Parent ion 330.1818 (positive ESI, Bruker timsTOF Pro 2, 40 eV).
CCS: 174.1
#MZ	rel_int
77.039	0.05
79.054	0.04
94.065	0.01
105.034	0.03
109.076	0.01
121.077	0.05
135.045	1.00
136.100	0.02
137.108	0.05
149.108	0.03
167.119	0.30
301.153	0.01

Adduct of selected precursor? [M+H]+. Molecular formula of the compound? C18H23N3O3. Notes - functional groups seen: secondary amine; benzene ring; pyrazole. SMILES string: CCn1nccc1C1OCCC1CNCc1cccc2c1OCO2.
